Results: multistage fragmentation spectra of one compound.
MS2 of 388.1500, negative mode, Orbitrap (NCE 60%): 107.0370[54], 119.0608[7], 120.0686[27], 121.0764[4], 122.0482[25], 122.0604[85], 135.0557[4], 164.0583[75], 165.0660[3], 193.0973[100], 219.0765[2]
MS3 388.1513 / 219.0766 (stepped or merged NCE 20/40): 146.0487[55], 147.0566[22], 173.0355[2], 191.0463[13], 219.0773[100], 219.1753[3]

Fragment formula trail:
C19H22N3O6-, minus C8H11NO3 gives C11H11N2O3-
By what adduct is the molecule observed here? [M+HCOO]-
Formula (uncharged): C18H21N3O4
Elucidated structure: O=C(OCC)c1cc(NC(=O)Nc2cccc(OC)c2)c(C)nc1C
